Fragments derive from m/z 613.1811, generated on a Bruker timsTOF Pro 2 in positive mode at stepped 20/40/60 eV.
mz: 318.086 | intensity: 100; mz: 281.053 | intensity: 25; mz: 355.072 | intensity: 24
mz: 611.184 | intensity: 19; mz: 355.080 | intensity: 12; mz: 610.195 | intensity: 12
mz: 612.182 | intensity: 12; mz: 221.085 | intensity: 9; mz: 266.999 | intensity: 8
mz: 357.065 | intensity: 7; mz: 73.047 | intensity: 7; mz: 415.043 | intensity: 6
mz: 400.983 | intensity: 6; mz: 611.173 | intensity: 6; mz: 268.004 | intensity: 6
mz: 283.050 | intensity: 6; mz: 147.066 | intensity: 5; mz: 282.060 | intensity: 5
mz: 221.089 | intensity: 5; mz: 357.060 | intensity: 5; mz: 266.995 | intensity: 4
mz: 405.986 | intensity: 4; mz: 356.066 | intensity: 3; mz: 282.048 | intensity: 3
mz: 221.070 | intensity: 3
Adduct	[2M+Na]+
Formula	C16H13N3O3
Groups	amide; imide; benzene ring; pyridine
Smiles	Cc1ccc2c(c1)C(=O)N(CC(=O)Nc1cccnc1)C2=O
